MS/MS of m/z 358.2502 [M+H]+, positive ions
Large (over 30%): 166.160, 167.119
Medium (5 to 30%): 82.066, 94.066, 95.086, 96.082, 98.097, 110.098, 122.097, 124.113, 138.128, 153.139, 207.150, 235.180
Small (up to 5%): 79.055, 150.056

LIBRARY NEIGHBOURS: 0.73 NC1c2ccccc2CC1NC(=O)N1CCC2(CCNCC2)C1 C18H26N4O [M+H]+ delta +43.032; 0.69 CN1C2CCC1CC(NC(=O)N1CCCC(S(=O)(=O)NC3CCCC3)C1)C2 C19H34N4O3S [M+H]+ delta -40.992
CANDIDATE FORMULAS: C18H32FN3O3 (+0.4 ppm), C11H32FN9OS (-1.5 ppm), C21H31N3O2 (+3.6 ppm), C10H31N9O5 (-5.3 ppm), C18H32F5N (-7.2 ppm); 21 CHNOPSFCl formulas within 10 ppm
FORMULA: C21H31N3O2
FRAGMENTS: 207.150 C12H19N2O+; 167.119 C9H15N2O+; 166.160 C11H20N+; 124.113 C8H14N+; 98.097 C6H12N+; 96.082 C6H10N+; 95.086 C7H11+; 82.066 C5H8N+
SMILES: O=C(c1noc2c1CCCC2)N1CCC2(CCN(CC3CCC3)CC2)C1
INSTRUMENT: Bruker timsTOF Pro 2
COLLISION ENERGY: 60 eV
CCS: 197.9
